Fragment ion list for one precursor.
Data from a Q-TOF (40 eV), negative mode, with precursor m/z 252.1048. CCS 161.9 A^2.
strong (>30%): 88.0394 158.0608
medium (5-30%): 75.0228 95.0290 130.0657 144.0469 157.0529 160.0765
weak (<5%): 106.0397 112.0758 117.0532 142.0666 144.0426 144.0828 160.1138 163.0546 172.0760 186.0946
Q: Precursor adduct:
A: [M-H]-
Q: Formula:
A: C13H16FNO3
Q: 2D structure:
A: CC(Cc1ccccc1F)C(=O)NC(C)C(=O)O
Q: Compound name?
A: (2R)-2-{2-[(2-fluorophenyl)methyl]propanamido}propanoic acid
